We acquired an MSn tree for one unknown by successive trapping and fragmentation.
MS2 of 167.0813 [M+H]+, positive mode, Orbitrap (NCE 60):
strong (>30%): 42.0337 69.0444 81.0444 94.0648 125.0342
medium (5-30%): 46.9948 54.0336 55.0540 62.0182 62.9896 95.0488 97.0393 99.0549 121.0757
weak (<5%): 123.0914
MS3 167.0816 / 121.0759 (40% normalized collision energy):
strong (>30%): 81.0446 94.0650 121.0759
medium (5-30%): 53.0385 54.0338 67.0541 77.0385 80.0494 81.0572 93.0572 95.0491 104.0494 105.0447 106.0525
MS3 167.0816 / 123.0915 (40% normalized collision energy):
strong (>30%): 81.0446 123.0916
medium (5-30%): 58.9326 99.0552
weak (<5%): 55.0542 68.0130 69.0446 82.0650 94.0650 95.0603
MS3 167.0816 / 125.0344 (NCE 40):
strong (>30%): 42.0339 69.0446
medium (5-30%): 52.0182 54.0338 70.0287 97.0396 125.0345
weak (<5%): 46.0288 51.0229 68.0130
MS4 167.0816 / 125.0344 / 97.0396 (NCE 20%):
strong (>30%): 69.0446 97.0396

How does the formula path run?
C8H11N2O2+, minus CH2O2 gives C7H9N2+
C8H11N2O2+, minus CO2 gives C7H11N2+
C8H11N2O2+, minus C3H6 gives C5H5N2O2+, minus CO gives C4H5N2O+
FORMULA: C8H10N2O2
SMILES: O=C(O)c1cnn2c1CCCC2
